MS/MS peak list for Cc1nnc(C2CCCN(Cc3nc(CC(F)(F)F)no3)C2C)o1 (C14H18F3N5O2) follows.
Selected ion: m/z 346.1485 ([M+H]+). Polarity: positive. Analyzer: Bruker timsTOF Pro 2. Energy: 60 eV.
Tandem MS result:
ion 70.066: 14 [C4H8N+]
ion 79.055: 21
ion 81.070: 23 [C6H9+]
ion 82.066: 18 [C5H8N+]
ion 84.082: 15 [C5H10N+]
ion 94.066: 13 [C6H8N+]
ion 96.081: 17 [C6H10N+]
ion 97.076: 11 [C5H9N2+]
ion 109.077: 12 [C6H9N2+]
ion 110.097: 100 [C7H12N+]
ion 123.092: 10 [C7H11N2+]
ion 125.071: 45 [C6H9N2O+]
ion 137.033: 33 [C4H4F3N2+]
ion 137.071: 67 [C7H9N2O+]
ion 139.087: 45 [C7H11N2O+]
ion 151.087: 19 [C8H11N2O+]
ion 152.119: 20 [C8H14N3+]
ion 153.103: 30 [C8H13N2O+]
ion 165.103: 94 [C9H13N2O+]
ion 194.129: 38 [C10H16N3O+]
CCS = 175.4
